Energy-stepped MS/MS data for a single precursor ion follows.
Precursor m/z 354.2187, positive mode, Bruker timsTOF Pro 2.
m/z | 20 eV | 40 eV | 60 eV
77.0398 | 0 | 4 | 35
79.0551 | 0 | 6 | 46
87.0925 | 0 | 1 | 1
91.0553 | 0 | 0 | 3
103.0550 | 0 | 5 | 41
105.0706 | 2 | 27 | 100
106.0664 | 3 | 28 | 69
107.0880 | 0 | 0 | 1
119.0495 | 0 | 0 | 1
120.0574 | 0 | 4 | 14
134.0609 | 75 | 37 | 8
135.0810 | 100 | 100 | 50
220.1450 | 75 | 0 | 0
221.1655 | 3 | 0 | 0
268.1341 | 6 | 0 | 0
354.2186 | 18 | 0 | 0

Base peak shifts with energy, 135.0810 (C9H11O+) first, then 105.0706 (C8H9+) at the top of the ramp.
Question: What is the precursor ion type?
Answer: [M+H]+
Question: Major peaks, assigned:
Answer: 220.1450 C12H18N3O+, 135.0810 C9H11O+, 134.0609 C8H8NO+, 106.0664 C7H8N+, 105.0706 C8H9+, 103.0550 C8H7+, 79.0551 C6H7+, 77.0398 C6H5+
Question: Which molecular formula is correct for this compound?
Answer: C21H27N3O2
Question: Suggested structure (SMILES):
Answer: COc1ccccc1C(C)N1CCN(C(=O)c2cc[nH]c2C2CC2)CC1
